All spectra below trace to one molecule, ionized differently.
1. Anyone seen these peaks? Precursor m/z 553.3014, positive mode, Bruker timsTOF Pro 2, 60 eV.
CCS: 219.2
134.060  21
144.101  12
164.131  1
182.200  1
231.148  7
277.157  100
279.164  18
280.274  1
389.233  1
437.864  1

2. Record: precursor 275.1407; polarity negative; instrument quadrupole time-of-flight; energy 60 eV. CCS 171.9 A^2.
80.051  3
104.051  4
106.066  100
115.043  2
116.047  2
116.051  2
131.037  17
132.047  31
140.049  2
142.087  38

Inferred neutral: 276.1471 from 553.3014 as [2M+H]+, 276.1480 from 275.1407 as [M-H]-
{"formula": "C15H20N2O3", "fragments": "from the [2M+H]+ precursor, 277.157 C15H21N2O3+; 231.148 C14H19N2O+; 144.101 C7H14NO2+; 134.060 C8H8NO+", "smiles": "Cc1ccncc1CC(=O)N1CCC(C)(C(=O)O)CC1"}
